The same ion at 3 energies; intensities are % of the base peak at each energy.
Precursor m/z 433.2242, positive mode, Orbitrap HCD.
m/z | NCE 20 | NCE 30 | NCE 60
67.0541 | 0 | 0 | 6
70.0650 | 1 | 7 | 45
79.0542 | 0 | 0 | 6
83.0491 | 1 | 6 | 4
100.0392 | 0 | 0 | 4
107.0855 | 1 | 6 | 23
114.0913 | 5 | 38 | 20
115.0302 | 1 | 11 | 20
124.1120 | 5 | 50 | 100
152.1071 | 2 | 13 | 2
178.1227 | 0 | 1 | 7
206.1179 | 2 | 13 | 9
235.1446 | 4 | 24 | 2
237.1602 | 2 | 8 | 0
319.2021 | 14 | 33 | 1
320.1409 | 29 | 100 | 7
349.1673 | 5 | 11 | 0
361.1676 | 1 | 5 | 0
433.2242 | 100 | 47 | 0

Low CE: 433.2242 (C22H30FN4O4+) most intense. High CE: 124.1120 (C8H14N+) most intense.
Adduct: [M+H]+
Fragments: 349.1673 C17H22FN4O3+, 320.1409 C16H19FN3O3+, 319.2021 C18H27N2O3+, 235.1446 C13H19N2O2+, 206.1179 C12H16NO2+, 152.1071 C9H14NO+, 124.1120 C8H14N+, 115.0302 C4H4FN2O+
Formula: C22H29FN4O4
Smiles: O=C(C1CC(=O)N(C2CCOCC2)C1)N1CC2CCCC2(COc2ncc(F)cn2)C1
